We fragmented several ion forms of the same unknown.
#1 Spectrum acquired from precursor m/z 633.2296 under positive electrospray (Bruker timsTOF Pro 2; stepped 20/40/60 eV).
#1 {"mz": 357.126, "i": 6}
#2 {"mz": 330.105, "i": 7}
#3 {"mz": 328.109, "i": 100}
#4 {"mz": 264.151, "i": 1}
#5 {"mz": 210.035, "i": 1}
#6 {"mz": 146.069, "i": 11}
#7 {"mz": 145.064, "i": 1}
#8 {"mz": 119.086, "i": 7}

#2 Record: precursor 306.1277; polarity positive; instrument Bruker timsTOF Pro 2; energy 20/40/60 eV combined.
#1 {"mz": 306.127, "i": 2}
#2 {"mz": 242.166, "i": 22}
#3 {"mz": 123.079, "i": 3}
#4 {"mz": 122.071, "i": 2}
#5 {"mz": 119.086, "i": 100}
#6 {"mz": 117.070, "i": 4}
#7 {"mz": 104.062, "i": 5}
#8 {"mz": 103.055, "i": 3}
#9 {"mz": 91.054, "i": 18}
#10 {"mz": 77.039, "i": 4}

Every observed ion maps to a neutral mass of 305.1202 from 633.2296 as [2M+Na]+; 305.1204 from 306.1277 as [M+H]+.
FORMULA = C15H19N3O2S
FRAGMENTS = from the [M+H]+ precursor, 119.086 C9H11+, 117.070 C9H9+, 104.062 C8H8+, 91.054 C7H7+, 77.039 C6H5+
SMILES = Cc1ccc(CS(=O)(=O)Cc2nc(C3CC3)n[nH]2)cc1C
